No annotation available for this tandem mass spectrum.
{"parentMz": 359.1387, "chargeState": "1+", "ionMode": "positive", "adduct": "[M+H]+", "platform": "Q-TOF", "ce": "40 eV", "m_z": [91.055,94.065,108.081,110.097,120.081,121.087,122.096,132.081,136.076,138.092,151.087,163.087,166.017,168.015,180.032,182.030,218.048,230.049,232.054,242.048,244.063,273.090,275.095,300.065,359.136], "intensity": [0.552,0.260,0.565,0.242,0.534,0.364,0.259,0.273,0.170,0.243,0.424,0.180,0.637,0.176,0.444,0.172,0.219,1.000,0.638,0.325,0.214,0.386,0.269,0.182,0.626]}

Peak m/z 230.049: C12H9ClN3+
From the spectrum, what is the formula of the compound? C17H19ClN6O
What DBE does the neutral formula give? 11
Which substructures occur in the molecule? tertiary amine, aniline nitrogen, nitrile, pyridine, piperidine, pyrrolidine, aryl chloride
Assigned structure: Cc1noc(C23CCN(C)CC2CN(c2ccc(Cl)c(C#N)n2)C3)n1
